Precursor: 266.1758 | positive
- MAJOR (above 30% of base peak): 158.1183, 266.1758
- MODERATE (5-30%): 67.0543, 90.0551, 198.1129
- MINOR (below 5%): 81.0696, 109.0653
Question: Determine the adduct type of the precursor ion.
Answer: [M+H]+
Question: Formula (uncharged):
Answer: C15H23NO3
Question: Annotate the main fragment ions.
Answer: 198.1129 C10H16NO3+; 158.1183 C8H16NO2+; 109.0653 C7H9O+; 90.0551 C3H8NO2+; 67.0543 C5H7+
Question: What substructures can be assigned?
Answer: ester; amide; methoxy
Question: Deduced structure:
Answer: COC(=O)CN(C(=O)CC1C=CCC1)C1CCCC1
Question: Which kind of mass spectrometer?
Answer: Bruker timsTOF Pro 2
Question: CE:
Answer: 20 eV
Question: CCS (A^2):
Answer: 160.4
